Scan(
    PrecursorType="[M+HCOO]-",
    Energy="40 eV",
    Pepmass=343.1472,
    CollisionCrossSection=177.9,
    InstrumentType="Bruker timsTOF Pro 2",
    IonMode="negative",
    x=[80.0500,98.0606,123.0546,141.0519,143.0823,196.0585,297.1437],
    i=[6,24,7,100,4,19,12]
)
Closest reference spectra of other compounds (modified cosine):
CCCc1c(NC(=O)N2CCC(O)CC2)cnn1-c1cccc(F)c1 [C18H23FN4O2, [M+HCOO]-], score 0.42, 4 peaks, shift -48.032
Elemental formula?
C15H20F2N2O2
Precursor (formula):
C16H21F2N2O4-
Top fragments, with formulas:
196.0585 C10H8F2NO-; 141.0519 C8H7F2-; 98.0606 C5H8NO-
Structure, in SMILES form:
CC(CNC(=O)N1CCCC1CO)c1ccc(F)c(F)c1
